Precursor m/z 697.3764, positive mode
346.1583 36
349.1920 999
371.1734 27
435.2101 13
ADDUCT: [2M+H]+
FORMULA: C22H24N2O2
FRAGMENTS: 349.1920 C22H25N2O2+
RDBE: 12
INSTRUMENT: Bruker timsTOF Pro 2
COLLISION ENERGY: 20 eV
CCS: 263.6
